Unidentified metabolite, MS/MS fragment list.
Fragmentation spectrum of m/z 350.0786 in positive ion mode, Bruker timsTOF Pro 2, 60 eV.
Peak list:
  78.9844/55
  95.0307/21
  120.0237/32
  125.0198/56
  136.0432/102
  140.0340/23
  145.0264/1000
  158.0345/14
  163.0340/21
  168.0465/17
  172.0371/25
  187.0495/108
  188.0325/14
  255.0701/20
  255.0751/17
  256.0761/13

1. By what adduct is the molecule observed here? [M+H]+
2. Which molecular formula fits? C13H14F3N3O3S
3. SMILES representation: CC(C)(NS(C)(=O)=O)c1nc(-c2cccc(C(F)(F)F)c2)no1
4. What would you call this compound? N-(2-{3-[3-(trifluoromethyl)phenyl]-1,2,4-oxadiazol-5-yl}propan-2-yl)methanesulfonamide
